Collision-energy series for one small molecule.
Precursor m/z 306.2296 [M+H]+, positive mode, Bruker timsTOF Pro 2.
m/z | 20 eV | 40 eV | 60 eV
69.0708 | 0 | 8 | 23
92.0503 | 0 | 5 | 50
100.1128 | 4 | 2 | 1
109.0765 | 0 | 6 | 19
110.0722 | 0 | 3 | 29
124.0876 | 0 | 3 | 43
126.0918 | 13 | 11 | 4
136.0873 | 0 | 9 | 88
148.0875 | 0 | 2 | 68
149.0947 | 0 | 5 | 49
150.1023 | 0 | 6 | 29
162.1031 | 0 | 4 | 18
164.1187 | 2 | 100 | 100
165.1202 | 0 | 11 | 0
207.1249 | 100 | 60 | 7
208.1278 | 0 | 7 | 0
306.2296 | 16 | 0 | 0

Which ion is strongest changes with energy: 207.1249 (C10H15N4O+) at the low end, 164.1187 (C9H14N3+) at the high end.
{"fragments": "207.1249 C10H15N4O+, 164.1187 C9H14N3+, 162.1031 C9H12N3+, 150.1023 C8H12N3+, 148.0875 C8H10N3+, 136.0873 C7H10N3+, 126.0918 C7H12NO+, 124.0876 C6H10N3+", "formula": "C16H27N5O", "smiles": "CCc1nc(C2CCN(C(=O)N(C)C3CCCC3)CC2)n[nH]1"}
